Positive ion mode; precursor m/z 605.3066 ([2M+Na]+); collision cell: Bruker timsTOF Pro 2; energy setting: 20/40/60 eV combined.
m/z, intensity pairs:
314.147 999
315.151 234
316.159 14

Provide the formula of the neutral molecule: C15H21N3O3
